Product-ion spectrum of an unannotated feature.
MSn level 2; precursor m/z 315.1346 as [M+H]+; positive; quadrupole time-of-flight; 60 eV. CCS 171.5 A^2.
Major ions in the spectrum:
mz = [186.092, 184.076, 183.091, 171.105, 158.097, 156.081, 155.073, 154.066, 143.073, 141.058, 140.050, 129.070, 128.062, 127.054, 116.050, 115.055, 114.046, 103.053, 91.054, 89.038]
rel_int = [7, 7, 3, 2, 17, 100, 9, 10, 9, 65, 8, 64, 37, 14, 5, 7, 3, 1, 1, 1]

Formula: C17H18N2O4
Name: 4-(2,7-dimethylquinoline-3-carbonyl)morpholine-2-carboxylic acid
Smiles: Cc1ccc2cc(C(=O)N3CCOC(C(=O)O)C3)c(C)nc2c1
